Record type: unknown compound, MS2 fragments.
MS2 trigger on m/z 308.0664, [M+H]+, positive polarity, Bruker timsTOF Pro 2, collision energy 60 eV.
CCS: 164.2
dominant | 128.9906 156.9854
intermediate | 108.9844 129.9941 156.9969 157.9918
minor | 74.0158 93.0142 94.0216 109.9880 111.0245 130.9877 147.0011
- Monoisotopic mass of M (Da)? 307.0587
- Formula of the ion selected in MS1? C13H14ClF3NO2+
- Which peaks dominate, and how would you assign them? 156.9854 C7H3ClFO+; 128.9906 C6H3ClF+; 108.9844 C6H2Cl+; 93.0142 C3H3F2O+; 74.0158 C3H3FO+
- Loss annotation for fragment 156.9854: C6H11F2NO
- Top-ranked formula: C13H13ClF3NO2
- Connectivity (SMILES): O=C(c1cc(Cl)ccc1F)N1CCC(O)(C(F)F)CC1
